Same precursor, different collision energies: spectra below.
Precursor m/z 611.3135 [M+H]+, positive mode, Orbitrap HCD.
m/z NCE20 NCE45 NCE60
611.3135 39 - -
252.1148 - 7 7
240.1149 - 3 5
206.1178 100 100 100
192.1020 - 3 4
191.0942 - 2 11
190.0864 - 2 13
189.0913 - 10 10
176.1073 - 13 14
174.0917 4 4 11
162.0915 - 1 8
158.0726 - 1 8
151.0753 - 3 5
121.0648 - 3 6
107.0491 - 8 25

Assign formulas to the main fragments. 206.1178 C12H16NO2+; 191.0942 C11H13NO2+; 190.0864 C11H12NO2+; 189.0913 C12H13O2+; 176.1073 C11H14NO+; 174.0917 C11H12NO+; 107.0491 C7H7O+
What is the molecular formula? C37H42N2O6
What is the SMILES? COc1cc2c(cc1OC)C(Cc1ccc(O)c(Oc3cc4c(cc3OC)CCN(C)C4Cc3ccc(O)cc3)c1)N(C)CC2
Name: Liensinine
